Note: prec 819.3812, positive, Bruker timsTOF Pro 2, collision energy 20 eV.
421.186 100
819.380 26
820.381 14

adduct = [2M+Na]+
formula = C21H26N4O4
